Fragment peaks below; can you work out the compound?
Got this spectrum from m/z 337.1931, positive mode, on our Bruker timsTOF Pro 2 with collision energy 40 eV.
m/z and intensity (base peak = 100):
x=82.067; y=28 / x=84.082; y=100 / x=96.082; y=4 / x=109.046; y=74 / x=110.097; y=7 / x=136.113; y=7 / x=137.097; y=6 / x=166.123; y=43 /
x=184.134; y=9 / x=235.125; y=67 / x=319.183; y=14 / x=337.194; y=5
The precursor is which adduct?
[M+H]+
Molecular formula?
C18H25FN2O3
Annotated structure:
O=C(CN1CCCC1C1COCCC1O)NCc1ccc(F)cc1
